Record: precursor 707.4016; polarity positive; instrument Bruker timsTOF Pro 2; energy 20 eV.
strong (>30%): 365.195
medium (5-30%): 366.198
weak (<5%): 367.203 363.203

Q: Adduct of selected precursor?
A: [2M+Na]+
Q: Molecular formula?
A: C19H26N4O2
Q: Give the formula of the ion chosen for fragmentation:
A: C38H52N8NaO4+
Q: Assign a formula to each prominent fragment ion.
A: 365.195 C19H26N4NaO2+
